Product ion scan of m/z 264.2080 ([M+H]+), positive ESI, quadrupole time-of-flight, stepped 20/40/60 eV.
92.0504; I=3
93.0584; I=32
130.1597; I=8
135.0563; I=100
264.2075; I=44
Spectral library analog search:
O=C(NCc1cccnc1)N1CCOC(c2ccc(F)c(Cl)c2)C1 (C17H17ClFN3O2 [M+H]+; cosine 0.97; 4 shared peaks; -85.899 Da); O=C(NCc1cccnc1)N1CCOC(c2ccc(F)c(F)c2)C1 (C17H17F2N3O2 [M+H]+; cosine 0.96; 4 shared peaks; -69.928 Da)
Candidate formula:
C15H25N3O
In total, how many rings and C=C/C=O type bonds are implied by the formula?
5
So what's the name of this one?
3,3-bis(2-methylpropyl)-1-[(pyridin-3-yl)methyl]urea
Structure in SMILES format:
CC(C)CN(CC(C)C)C(=O)NCc1cccnc1
